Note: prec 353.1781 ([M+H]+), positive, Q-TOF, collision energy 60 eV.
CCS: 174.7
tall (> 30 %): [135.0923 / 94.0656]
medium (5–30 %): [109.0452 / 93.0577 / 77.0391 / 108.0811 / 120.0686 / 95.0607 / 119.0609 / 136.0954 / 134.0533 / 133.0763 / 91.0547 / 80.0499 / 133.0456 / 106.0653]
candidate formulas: C20H21FN4O (+2.5 ppm), C12H20N10O3 (-3.3 ppm), C16H27ClF2N2O2 (-5.9 ppm), C19H25FO5 (+6.3 ppm), C22H24O4 (+9.6 ppm); 50 CHNOPSFCl formulas within 10 ppm
formula: C20H21FN4O
fragments: 134.0533 C9H7F+; 120.0686 C7H8N2+; 119.0609 C7H7N2+; 109.0452 C7H6F+; 108.0811 C7H10N+; 95.0607 C5H7N2+; 94.0656 C6H8N+; 77.0391 C6H5+
groups: benzene ring; pyrazole; aryl fluoride
smiles: Cc1ccc(F)cc1C1(c2noc(C3CCc4cnn(C)c4C3)n2)CC1
